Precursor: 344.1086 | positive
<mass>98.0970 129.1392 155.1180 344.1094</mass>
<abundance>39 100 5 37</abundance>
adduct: [M+H]+
neutral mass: 343.1008
formula: C13H22BrN5O
fragments: 155.1180 C8H15N2O+, 129.1392 C7H17N2+, 98.0970 C6H12N+
smiles: n1c(CNC(=O)N(C)CC2CCCN2C)c(Br)cn1C
name: 1-[(4-bromo-1-methyl-1H-pyrazol-3-yl)methyl]-3-methyl-3-[(1-methylpyrrolidin-2-yl)methyl]urea
instrument: Bruker timsTOF Pro 2
collision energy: 20 eV
ccs: 172.1
